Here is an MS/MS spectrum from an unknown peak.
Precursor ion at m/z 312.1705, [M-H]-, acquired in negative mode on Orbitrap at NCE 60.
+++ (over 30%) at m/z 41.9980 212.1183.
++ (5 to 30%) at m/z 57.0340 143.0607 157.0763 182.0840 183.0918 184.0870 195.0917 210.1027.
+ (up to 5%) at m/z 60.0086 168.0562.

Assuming [M-H]-, subtracting the adduct gives 312.1705 + 1.0073 = 313.1778 Da for the neutral.
14 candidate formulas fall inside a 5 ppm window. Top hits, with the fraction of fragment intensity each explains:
C11H20FN9O +0.9 ppm, 91%
C8H21F2N9O2 -2.7 ppm, 92%
C18H23N3O2 -4.0 ppm, 100%
C9H25FN7O2P -4.3 ppm, 87%
C14H19N9 +4.6 ppm, 63%
The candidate C18H23N3O2 wins on explained fragment intensity; error -4.0 ppm, RDBE 9.
Main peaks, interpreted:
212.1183 C13H14N3-, loss of a Boc group, as isobutene + CO2 (C5H8O2)
210.1027 C13H12N3-, loss of C5H10O2
195.0917 C13H11N2-, loss of C5H11NO2
184.0870 C11H10N3-, loss of C7H12O2
183.0918 C12H11N2-, loss of C6H11NO2
182.0840 C12H10N2-, loss of C6H12NO2
143.0607 C9H7N2-, loss of C9H15NO2
57.0340 C3H5O-, loss of C15H17N3O
41.9980 CNO-, loss of C17H22N2O; cyanate
The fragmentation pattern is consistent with c1ccc(-c2cnc(C3CCCN3C(=O)OC(C)(C)C)[nH]2)cc1, formula C18H23N3O2.
